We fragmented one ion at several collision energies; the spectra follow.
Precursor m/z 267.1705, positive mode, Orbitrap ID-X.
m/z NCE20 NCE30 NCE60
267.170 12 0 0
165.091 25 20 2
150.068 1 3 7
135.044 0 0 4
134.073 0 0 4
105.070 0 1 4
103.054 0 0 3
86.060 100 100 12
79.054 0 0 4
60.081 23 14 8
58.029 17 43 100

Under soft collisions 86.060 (C4H8NO+) leads; under hard collisions 58.029 (C2H4NO+) leads.
Note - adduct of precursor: [M+H]+
Molecular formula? C14H22N2O3
2D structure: CCN(C)C(=O)NCCc1ccc(OC)c(OC)c1
